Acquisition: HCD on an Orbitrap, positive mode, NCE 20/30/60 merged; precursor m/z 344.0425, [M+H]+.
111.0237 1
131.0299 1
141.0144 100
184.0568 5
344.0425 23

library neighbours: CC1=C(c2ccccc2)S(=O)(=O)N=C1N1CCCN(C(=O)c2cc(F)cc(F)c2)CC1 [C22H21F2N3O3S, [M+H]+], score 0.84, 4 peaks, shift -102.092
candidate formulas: C10H11F2NO10 (+0.4 ppm), C7H16Cl2FN3O7 (+0.8 ppm), C14H12ClF2N3OS (-1.6 ppm), C15H10FN5S2 (-2.7 ppm), C10H15Cl2F4NO3 (-3.8 ppm); 52 CHNOPSFCl formulas within 5 ppm
formula: C14H12ClF2N3OS
groups: amide; benzene ring; piperazine; thiazole; aryl fluoride; aryl chloride
smiles: O=C(c1c(F)cccc1F)N1CCN(c2ncc(Cl)s2)CC1
